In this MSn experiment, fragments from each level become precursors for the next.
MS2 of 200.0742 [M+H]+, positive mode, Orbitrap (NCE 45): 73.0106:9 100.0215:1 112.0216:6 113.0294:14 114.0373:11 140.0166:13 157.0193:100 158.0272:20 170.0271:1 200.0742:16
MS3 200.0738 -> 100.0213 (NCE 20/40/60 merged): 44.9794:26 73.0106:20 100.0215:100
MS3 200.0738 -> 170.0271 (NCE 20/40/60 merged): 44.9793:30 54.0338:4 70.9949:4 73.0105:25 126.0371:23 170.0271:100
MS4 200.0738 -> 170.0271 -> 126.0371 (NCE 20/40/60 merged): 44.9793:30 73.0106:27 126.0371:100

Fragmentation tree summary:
C9H14NO2S+ -(C5H8O2)-> C4H6NS+
C9H14NO2S+ -(C2H6)-> C7H8NO2S+ -(CO2)-> C6H8NS+
Q: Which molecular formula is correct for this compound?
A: C9H13NO2S
Q: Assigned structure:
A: Cc1nc(CC(C)C)sc1C(=O)O
